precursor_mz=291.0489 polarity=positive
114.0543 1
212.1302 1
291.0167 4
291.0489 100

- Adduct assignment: [M+H-H2O]+
- Molecular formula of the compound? C14H17BrN2O
- 2D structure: CN1CCCC1C(O)c1c[nH]c2ccc(Br)cc12
- Which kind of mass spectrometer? Orbitrap ID-X
- Collision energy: NCE 20%
